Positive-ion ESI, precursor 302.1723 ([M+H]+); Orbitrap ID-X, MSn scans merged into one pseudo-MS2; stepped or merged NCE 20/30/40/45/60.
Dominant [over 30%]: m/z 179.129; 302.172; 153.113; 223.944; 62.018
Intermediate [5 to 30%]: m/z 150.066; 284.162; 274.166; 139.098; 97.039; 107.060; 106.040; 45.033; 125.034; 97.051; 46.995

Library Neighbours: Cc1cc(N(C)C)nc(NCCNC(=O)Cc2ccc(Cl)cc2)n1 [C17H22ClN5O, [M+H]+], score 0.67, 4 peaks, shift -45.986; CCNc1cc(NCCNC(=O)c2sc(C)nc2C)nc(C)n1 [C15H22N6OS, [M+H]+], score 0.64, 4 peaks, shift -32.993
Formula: C14H19N7O
Fragments: 284.162 C14H18N7+; 179.129 C9H15N4+; 153.113 C7H13N4+; 150.066 C7H8N3O+; 139.098 C6H11N4+; 107.060 C6H7N2+; 106.040 C5H4N3+; 97.051 C3H5N4+
Groups: amide
Smiles: CC1CN(C(=O)c2cn(CC3CCC3)nn2)c2ncnn2C1
